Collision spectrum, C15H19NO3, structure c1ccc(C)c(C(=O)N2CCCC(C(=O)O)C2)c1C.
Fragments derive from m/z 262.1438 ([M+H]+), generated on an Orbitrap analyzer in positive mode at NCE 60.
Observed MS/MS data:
"n","mz","RelativeIntensity","assignment"
"1","105.0700","100","C8H9+"
"2","133.0651","38","C9H9O+"
"3","79.0542","15","C6H7+"
"4","123.0806","13",""
"5","103.0543","8","C8H7+"
"6","95.0493","4","C6H7O+"
"7","77.0386","2","C6H5+"
